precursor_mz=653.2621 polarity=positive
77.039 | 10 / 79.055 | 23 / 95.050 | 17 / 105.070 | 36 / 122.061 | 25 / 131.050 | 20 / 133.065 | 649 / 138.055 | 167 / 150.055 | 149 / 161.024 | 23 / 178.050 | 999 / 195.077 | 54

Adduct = [2M+H]+
Formula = C18H18N2O4
Fragments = 178.050 C9H8NO3+; 138.055 C7H8NO2+; 133.065 C9H9O+
Groups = amide, phenol, benzene ring
Smiles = NC(=O)c1cccc(OCC(=O)NC2CCc3c(O)cccc32)c1
Instrument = Bruker timsTOF Pro 2
Collision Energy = 60 eV
Ccs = 243.9
